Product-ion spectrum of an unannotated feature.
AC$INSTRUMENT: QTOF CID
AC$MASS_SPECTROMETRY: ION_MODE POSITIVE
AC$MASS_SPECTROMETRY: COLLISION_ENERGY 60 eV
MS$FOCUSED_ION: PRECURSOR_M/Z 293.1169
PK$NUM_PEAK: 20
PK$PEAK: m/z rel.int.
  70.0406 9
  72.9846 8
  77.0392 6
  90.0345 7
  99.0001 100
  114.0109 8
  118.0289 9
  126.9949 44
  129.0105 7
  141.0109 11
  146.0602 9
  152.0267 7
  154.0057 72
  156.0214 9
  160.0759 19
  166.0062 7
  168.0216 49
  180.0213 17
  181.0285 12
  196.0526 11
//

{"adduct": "[M+H]+", "formula": "C14H17ClN4O", "smiles": "CCn1nncc1CN1CC(C)Oc2c(Cl)cccc21"}
